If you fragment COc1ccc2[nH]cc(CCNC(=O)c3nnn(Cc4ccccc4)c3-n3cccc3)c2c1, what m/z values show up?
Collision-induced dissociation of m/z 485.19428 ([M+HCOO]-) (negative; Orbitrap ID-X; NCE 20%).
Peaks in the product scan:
44.99758|999
439.18875|672
411.18250|476
171.05551|316
238.09764|214
344.13971|92
199.08649|68
160.05078|68
215.08176|55
273.10281|49
66.03435|39
299.11911|39
